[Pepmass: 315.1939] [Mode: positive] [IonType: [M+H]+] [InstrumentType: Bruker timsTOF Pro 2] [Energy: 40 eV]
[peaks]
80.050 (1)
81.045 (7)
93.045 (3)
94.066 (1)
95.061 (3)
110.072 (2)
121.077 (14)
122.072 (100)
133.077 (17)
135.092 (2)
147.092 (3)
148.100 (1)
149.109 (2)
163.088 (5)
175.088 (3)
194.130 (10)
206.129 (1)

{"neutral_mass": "314.1855", "precursor_ion": "C16H23N6O+", "fragments": "194.130 C10H16N3O+, 175.088 C10H11N2O+, 163.088 C9H11N2O+, 133.077 C8H9N2+, 122.072 C6H8N3+, 121.077 C7H9N2+, 95.061 C5H7N2+, 81.045 C4H5N2+", "formula": "C16H22N6O", "rdbe": "9", "groups": "lactam, aniline nitrogen, pyrazole, pyrimidine", "smiles": "Cc1nccc(NCC2CCC(=O)N(C)C2c2cnn(C)c2)n1", "name": "(5R,6S)-1-methyl-6-(1-methyl-1H-pyrazol-4-yl)-5-{[(2-methylpyrimidin-4-yl)amino]methyl}piperidin-2-one"}
